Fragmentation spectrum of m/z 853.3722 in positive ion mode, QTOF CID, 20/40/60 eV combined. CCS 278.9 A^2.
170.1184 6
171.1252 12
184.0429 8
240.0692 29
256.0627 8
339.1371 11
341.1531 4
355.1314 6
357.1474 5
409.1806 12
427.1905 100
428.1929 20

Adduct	[2M+H]+
Neutral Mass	426.1825
Formula	C20H30N2O6S
Smiles	CCC(=O)NCc1cc(S(=O)(=O)N2CC(C)(C)OC3(CCOC3)C2)ccc1OC
